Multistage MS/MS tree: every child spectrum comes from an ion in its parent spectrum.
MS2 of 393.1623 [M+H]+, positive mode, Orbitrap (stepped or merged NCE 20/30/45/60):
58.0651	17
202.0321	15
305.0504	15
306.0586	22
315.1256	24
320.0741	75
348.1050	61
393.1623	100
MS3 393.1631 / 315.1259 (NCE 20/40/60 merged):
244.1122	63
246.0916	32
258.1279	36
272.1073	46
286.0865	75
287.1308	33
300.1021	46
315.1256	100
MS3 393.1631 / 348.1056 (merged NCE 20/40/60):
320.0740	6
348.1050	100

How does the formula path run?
C23H25N2O2S+, minus C2H7N gives C21H18NO2S+
Q: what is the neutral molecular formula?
C23H24N2O2S
Molecular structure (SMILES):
Cc1cc(O)c(-c2ccc(C(C)CN(C)C)cc2)c2c1[nH]c(=O)c1sccc12
